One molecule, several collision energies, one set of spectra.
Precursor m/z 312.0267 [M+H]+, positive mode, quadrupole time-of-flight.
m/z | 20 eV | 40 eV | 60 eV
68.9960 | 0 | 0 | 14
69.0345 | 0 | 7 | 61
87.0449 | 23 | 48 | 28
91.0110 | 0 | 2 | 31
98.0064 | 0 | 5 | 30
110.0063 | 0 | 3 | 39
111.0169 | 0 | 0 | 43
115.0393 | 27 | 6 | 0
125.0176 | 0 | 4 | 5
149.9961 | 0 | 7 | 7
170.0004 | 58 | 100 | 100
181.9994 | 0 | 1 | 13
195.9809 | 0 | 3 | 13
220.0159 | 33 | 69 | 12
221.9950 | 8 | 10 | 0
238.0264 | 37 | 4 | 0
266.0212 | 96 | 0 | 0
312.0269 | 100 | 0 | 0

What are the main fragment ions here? 266.0212 C8H7F3N3O2S+, 195.9809 C6H2N3O3S+, 181.9994 C4H3F3N3S+, 115.0393 C5H7O3+, 87.0449 C4H7O2+, 69.0345 C4H5O+, 68.9960 C3HO2+
Give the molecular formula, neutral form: C9H8F3N3O4S
Structure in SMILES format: O=C(O)C1CCC(C(=O)Nc2nnc(C(F)(F)F)s2)O1
What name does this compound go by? (2R,5S)-5-{[5-(trifluoromethyl)-1,3,4-thiadiazol-2-yl]carbamoyl}oxolane-2-carboxylic acid
